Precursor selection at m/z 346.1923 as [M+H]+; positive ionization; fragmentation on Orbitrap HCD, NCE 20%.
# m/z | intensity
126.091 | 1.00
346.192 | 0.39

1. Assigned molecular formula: C19H24FN3O2
2. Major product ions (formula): 126.091 C7H12NO+
3. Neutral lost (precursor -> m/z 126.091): C12H13FN2O
4. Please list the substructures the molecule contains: amide; tertiary amine; benzene ring; piperidine; aryl fluoride
5. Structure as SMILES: CN1CCC(C(=O)N2CCCC(c3nc4ccc(F)cc4o3)C2)CC1
